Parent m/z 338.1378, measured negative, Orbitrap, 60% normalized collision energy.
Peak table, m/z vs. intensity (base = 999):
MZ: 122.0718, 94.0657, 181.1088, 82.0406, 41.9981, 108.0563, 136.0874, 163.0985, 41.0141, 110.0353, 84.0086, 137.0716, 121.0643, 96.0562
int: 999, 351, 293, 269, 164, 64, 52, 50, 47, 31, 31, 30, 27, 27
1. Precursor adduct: [M+Cl]-
2. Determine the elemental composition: C15H21N5O2
3. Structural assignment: Cc1cc(C)c(C(=O)NCC2CCC(c3n[nH]c(C)n3)O2)[nH]1
